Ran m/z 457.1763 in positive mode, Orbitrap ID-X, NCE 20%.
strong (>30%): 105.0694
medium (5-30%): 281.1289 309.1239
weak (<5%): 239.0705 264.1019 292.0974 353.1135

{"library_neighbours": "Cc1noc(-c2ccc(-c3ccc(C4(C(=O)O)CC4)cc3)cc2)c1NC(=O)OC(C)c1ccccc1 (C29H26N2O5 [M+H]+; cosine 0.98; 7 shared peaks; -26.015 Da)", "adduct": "[M+H]+", "candidate_formulas": "C27H24N2O5 (+1.1 ppm), C13H27F3N4O10 (+2.4 ppm), C15H27F3N8OS2 (-2.4 ppm), C18H30ClFN2O8 (+3.4 ppm); 131 CHNOPSFCl formulas within 5 ppm", "formula": "C27H24N2O5", "class": "Benzene and substituted derivatives / Biphenyls and derivatives", "smiles": "OC(=O)Cc1ccc(-c2ccc(-c3onc(C)c3NC(=O)OC(C)c3ccccc3)cc2)cc1"}
